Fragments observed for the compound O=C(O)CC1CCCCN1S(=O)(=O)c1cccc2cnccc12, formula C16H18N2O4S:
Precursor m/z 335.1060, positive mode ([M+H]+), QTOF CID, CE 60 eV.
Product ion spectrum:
[77.0391,3%] C6H5+
[82.0658,4%] C5H8N+
[84.0815,3%] C5H10N+
[91.0550,2%] C7H7+
[102.0469,10%]
[103.0520,6%]
[117.0578,6%]
[118.0656,9%]
[124.0759,3%] C7H10NO+
[128.0500,11%] C9H6N+
[129.0576,100%] C9H7N+
[146.0605,21%]
